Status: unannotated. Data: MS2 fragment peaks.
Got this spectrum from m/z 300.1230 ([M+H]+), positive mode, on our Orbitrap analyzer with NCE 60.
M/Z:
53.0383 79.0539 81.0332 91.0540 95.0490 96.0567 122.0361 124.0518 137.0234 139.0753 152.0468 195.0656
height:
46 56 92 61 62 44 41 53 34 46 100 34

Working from [M+H]+: M = 300.1230 - 1.0073 = 299.1157 Da.
Filtering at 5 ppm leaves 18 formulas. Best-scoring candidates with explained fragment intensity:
C17H17NO4 -0.1 ppm, 100%
C12H18ClN5O2 +2.7 ppm, 95%
C11H18N5O3P +3.3 ppm, 95%
C14H18FNO5 -3.9 ppm, 100%
Equal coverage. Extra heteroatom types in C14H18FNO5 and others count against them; C17H17NO4 stands (-0.1 ppm, RDBE 10).
Which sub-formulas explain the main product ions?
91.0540 C7H7+, loss of C10H11NO4; benzyl/tropylium
79.0539 C6H7+, loss of C11H11NO4
The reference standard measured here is 3-{[(benzyloxy)carbonyl]amino}-3-phenylpropanoic acid, C17H17NO4, O=C(O)CC(NC(=O)OCc1ccccc1)c1ccccc1.
